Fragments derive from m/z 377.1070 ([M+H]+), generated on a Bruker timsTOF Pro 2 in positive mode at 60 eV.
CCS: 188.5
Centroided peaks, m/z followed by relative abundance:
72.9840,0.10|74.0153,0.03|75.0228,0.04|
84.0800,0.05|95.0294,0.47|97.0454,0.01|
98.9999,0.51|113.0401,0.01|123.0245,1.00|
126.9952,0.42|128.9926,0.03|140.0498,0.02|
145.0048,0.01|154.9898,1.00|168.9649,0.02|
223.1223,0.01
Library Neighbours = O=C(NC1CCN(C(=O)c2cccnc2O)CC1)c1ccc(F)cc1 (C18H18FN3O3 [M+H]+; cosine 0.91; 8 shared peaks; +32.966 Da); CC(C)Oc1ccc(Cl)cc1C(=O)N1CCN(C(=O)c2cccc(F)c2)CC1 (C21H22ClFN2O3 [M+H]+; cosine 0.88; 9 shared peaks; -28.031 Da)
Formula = C19H18ClFN2O3
Diagnostic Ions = 84.0800 = tetrahydropyridinium (piperidine type)
Groups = amide; phenol; benzene ring; piperidine; aryl fluoride; aryl chloride
Smiles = O=C(NC1CCN(C(=O)c2cc(Cl)ccc2O)CC1)c1ccc(F)cc1
